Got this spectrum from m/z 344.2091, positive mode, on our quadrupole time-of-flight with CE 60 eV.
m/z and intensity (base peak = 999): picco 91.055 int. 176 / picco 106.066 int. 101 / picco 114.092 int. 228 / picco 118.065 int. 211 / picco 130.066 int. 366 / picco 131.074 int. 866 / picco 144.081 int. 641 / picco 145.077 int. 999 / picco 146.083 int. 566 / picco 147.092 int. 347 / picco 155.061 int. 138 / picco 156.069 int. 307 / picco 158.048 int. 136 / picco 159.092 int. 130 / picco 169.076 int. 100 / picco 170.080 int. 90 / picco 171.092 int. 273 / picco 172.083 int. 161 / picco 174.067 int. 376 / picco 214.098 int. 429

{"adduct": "[M+H]+", "formula": "C18H25N5O2", "smiles": "Cc1ccc(-n2nc(NC(=O)NCCN3CCOCC3)cc2C)cc1"}
